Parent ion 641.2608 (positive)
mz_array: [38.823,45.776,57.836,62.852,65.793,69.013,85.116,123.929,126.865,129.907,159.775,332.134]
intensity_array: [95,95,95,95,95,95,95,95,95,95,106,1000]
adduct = [2M+Na]+
neutral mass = 309.1365
formula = C19H19NO3
rdbe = 11
smiles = CC1Cc2ccccc2CN1C(=O)Cc1cccc(C(=O)O)c1
instrument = Bruker timsTOF Pro 2
collision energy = 20 eV
ccs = 294.2
